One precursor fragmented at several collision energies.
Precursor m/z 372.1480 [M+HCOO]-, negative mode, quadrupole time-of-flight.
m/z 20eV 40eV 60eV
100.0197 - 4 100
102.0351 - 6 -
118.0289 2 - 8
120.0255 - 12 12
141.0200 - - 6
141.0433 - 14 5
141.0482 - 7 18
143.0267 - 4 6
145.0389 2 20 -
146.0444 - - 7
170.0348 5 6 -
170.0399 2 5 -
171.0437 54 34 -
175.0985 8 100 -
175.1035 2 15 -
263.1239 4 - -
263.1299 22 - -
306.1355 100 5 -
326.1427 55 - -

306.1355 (C17H16N5O-) rules the low-energy spectrum, and 100.0197 (C7H2N-) rules the high-energy one.
1. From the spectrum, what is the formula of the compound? C17H18FN5O
2. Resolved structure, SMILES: CN(C)c1ccc(CNC(=O)NCc2ccc(C#N)cc2F)cn1
3. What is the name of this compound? 1-[(4-cyano-2-fluorophenyl)methyl]-3-{[6-(dimethylamino)pyridin-3-yl]methyl}urea
